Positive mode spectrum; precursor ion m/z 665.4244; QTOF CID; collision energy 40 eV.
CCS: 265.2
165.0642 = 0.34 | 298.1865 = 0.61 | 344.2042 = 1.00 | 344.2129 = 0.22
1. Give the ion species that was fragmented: [2M+Na]+
2. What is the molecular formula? C16H27N5O2
3. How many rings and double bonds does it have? 6
4. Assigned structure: CCCCC(NC(=O)c1cn(CC(=O)N(C)C)nn1)C1CCC1
